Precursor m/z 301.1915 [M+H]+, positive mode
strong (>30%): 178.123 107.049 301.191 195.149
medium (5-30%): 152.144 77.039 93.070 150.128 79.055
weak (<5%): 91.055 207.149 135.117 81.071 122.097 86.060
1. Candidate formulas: C10H26ClFN6O (+0.5 ppm), C18H24N2O2 (+1.5 ppm), C8H25FN8OS (-4.6 ppm); 17 CHNOPSFCl formulas within 10 ppm
2. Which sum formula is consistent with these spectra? C18H24N2O2
3. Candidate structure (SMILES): O=C(NCc1ccc(O)cc1)N1CCCC2(CC=CCC2)C1
4. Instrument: Bruker timsTOF Pro 2
5. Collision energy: stepped 20/40/60 eV
6. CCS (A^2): 173.7
